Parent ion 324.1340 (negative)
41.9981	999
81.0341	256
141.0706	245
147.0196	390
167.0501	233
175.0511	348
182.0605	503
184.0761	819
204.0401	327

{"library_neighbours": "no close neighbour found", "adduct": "[M-H]-", "formula": "C18H19N3O3", "fragments": "204.0401 C9H6N3O3-; 184.0761 C12H10NO-; 182.0605 C12H8NO-; 175.0511 C9H7N2O2-; 167.0501 C12H7O-; 147.0196 C7H3N2O2-; 41.9981 CNO-", "class": "Organoheterocyclic compounds > Pyridines and derivatives > Pyridinecarboxylic acids and derivatives", "groups": "amide; benzene ring; pyridine", "smiles": "CNC(=O)c1cc(C(=O)NC2CC2)cn(Cc2ccccc2)c1=O", "instrument": "Orbitrap ID-X", "collision_energy": "NCE 60"}
